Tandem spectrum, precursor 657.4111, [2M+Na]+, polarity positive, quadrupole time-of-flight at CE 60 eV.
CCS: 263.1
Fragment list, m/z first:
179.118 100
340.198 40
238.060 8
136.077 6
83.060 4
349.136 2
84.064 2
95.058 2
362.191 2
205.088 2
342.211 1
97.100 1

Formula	C18H27N3O2
Smiles	CC1(C)CCCC1NC(=O)N1CCN(c2cccc(O)c2)CC1
